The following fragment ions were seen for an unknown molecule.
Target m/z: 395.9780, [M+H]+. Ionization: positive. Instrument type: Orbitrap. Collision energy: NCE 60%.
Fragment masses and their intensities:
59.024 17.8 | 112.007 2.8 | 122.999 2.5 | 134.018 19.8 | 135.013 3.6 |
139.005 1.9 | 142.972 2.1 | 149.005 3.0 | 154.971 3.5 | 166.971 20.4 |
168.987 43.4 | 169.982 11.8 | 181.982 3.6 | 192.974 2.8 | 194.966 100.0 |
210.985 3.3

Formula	C16H11Cl2N3OS2
Smiles	O=C(NNC(=S)Nc1ccc(Cl)cc1)c1sc2ccccc2c1Cl
